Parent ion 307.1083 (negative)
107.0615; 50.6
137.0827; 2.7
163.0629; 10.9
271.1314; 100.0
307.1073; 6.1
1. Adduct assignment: [M+Cl]-
2. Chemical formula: C13H16N6O
3. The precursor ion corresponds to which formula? C13H16ClN6O-
4. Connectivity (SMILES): Cc1ccc(NC(=O)NC2CCc3ncnn3C2)cn1
5. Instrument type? Bruker timsTOF Pro 2
6. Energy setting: 20 eV
7. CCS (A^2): 245.9
